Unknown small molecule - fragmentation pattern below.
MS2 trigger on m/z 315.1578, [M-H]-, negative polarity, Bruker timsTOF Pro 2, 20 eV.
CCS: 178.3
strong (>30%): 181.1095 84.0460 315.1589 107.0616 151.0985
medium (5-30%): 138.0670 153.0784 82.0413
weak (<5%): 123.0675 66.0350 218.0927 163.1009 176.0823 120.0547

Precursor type [M-H]-; M(neutral) = 315.1578 + 1.0073 = 316.1651 Da.
Taking C15H20N6O2 from the 31 candidates at 10 ppm (+1.0 ppm error, RDBE 9).
Main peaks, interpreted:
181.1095 C8H13N4O-, loss of C7H6N2O
153.0784 C6H9N4O-, loss of C9H10N2O
151.0985 C7H11N4-, loss of C8H8N2O2
138.0670 C6H8N3O-, loss of C9H11N3O
107.0616 C6H7N2-, loss of C9H12N4O2
84.0460 C4H6NO-, loss of C11H13N5O
82.0413 C3H4N3-, loss of C12H15N3O2
The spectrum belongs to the C15H20N6O2 compound CCn1cnnc1C1CN(C(=O)Nc2cncc(C)c2)CCO1.
